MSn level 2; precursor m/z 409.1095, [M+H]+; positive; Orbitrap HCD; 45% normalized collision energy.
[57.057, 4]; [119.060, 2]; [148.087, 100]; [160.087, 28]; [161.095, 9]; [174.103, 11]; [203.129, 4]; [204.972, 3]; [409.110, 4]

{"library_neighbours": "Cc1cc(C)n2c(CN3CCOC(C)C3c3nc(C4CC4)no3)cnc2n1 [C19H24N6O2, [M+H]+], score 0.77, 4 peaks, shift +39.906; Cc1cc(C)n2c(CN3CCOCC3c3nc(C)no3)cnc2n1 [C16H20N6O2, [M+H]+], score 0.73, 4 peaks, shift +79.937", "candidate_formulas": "C18H21ClN4O3S (-0.2 ppm), C13H24ClF3N4OS2 (-2.4 ppm), C11H17F5N6O3S (+4.7 ppm); 108 CHNOPSFCl formulas within 5 ppm", "formula": "C18H21ClN4O3S", "fragments": "204.972 C7H6ClO3S+; 203.129 C11H15N4+; 174.103 C10H12N3+; 161.095 C9H11N3+; 160.087 C9H10N3+; 148.087 C8H10N3+; 57.057 C3H7N+", "groups": "methoxy, sulfonamide, benzene ring, aryl chloride", "smiles": "COc1ccc(S(=O)(=O)N(C)C2CN(c3ccc(C4CC4)nn3)C2)cc1Cl"}
